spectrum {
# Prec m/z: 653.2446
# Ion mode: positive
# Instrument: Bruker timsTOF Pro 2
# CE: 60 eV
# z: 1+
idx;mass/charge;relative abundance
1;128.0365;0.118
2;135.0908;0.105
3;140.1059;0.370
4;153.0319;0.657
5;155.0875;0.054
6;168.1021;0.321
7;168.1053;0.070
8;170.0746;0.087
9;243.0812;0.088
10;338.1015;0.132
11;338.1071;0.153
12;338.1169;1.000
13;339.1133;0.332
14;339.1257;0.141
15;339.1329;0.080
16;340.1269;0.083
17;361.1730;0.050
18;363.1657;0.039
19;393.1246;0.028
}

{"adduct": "[2M+Na]+", "formula": "C18H18FNO3", "name": "2-fluoro-3-methoxy-N-[1-(3-methoxyphenyl)cyclopropyl]benzamide", "smiles": "COc1cccc(C2(NC(=O)c3cccc(OC)c3F)CC2)c1"}
